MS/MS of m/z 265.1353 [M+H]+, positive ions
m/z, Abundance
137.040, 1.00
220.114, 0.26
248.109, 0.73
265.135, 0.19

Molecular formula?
C14H17FN2O2
Please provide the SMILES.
Cc1ccc(F)c(C(=O)N2CCCC(C(N)=O)C2)c1
MS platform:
Bruker timsTOF Pro 2
CE:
20 eV
CCS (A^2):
156.6
